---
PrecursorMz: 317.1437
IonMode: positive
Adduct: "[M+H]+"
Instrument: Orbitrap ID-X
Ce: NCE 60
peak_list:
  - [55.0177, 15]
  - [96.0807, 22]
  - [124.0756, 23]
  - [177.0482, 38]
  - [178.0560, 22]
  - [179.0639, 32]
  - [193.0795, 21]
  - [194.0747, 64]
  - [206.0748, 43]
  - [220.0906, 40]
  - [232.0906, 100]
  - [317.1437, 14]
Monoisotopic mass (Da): 316.1358
What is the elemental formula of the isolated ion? C16H21N4OS+
Fragment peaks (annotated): 232.0906 C12H14N3S+, 220.0906 C11H14N3S+, 206.0748 C10H12N3S+, 194.0747 C9H12N3S+, 179.0639 C9H11N2S+, 177.0482 C9H9N2S+, 124.0756 C7H10NO+, 96.0807 C6H10N+
Note: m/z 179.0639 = C9H11N2S+
Seeing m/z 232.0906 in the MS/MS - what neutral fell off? C4H7NO
Suggest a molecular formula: C16H20N4OS
What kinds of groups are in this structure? lactam; piperazine; thiophene; pyrimidine
Which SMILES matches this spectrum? CCc1nc(N2CCN3C(=O)CCC3C2)c2scc(C)c2n1
What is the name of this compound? 2-{2-ethyl-7-methylthieno[3,2-d]pyrimidin-4-yl}-octahydropyrrolo[1,2-a]pyrazin-6-one
